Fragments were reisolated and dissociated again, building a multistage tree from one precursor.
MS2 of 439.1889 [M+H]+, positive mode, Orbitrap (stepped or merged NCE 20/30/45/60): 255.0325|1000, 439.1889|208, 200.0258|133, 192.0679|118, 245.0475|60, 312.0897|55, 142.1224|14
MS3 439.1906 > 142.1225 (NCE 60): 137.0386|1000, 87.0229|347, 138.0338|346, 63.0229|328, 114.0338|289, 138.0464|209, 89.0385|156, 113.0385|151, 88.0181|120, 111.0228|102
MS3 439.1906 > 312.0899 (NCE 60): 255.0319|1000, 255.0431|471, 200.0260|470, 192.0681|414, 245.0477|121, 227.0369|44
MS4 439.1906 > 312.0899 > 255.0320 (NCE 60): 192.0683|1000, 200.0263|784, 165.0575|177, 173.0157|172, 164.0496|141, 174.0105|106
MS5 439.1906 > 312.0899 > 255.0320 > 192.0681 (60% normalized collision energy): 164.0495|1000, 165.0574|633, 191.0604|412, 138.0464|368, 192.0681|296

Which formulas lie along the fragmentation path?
C24H28ClN4O2+ -(C16H12ClN3O)-> C8H16NO+
C24H28ClN4O2+ -(C7H13NO)-> C17H15ClN3O+ -(C3H7N)-> C14H8ClN2O+ -(CClO)-> C13H8N2+
{"formula": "C24H27ClN4O2", "smiles": "O=C(c1ccc2ncn(-c3ccc(Cl)cc3)c2c1)N1CCCN(CC2CCCO2)CC1"}
